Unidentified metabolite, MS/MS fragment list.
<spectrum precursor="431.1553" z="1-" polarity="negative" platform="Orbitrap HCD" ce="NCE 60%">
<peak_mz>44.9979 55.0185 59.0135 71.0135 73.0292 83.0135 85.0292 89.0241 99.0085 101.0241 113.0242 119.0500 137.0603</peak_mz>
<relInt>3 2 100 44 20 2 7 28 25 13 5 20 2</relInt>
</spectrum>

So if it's [M-H]-, the molecule itself is 431.1553 + 1.0073 = 432.1626 Da.
Exam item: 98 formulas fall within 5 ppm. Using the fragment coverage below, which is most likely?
C13H21FN10O6 -0.9 ppm, 100%
C24H30ClO3P +1.1 ppm, 100%
C18H23F3N4O5 +1.2 ppm, 100%
C19H28O11 -1.4 ppm, 100%
C16H20N10O5 +1.8 ppm, 100%
Tied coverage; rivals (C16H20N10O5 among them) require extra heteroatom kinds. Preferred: C19H28O11, -1.4 ppm, RDBE 6.
Peak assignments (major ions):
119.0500 C8H7O-, loss of C11H20O10
101.0241 C4H5O3-, loss of C15H22O8
99.0085 C4H3O3-, loss of C15H24O8
89.0241 C3H5O3-, loss of C16H22O8
73.0292 C3H5O2-, loss of C16H22O9
71.0135 C3H3O2-, loss of C16H24O9
59.0135 C2H3O2-, loss of C17H24O9; acetate or sugar cross-ring ion
Likely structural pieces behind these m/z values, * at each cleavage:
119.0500 *CCc1ccc(O)cc1
101.0241 *C1OCC(*)(O)C1O
99.0085 *C1OCC(*)(O)C1O
73.0292 *CC(*)(O)CO
Structural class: Organic oxygen compounds > Organooxygen compounds > Carbohydrates and carbohydrate conjugates
Compound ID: Osmanthuside H; molecular formula C19H28O11; SMILES OCC1(O)COC(OCC2OC(OCCc3ccc(O)cc3)C(O)C(O)C2O)C1O
